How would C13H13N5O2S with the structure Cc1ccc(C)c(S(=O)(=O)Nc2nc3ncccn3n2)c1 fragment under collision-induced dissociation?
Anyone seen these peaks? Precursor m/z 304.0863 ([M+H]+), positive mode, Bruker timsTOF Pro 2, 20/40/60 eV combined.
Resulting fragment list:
-----
77.039:9
79.054:7
105.070:20
135.055:74
145.076:7
198.009:7
238.108:8
304.087:100
-----
